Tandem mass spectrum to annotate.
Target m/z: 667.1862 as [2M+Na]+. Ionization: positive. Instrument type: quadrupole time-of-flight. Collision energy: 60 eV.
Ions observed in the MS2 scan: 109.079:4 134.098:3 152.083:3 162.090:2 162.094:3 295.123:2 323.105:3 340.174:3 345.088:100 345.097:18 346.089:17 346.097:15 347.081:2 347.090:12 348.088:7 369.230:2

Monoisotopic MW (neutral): 322.0997
Which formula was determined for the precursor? C30H32Cl2F2N8NaO2+
Predicted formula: C15H16ClFN4O
Unsaturation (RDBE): 9
Q: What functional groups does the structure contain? amide; benzene ring; piperidine; aryl fluoride; aryl chloride
Q: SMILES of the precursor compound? Cc1nc(C2CCCCN2C(=O)c2cccc(Cl)c2F)n[nH]1
